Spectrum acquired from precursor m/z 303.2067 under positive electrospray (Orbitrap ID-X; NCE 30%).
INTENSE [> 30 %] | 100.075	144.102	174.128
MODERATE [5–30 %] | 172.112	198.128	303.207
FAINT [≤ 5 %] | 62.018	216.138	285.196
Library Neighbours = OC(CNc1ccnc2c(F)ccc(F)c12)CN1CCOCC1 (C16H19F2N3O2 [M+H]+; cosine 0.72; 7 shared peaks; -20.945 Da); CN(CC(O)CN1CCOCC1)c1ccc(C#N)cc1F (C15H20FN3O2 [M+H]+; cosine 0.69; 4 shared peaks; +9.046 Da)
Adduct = [M+H]+
Candidate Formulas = C18H26N2O2 (0.0 ppm), C8H24F2N8O2 (+1.3 ppm), C15H27FN2O3 (-3.8 ppm), C13H26F4N2O (+4.3 ppm); 6 CHNOPSFCl formulas within 5 ppm
Formula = C18H26N2O2
Precursor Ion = C18H27N2O2+
Fragments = 174.128 C12H16N+; 144.102 C7H14NO2+; 100.075 C5H10NO+
Diagnostic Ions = 100.075 = methylene-morpholinium
Smiles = Cc1ccc2c(c1)c(C)c(C)n2CC(O)CN1CCOCC1
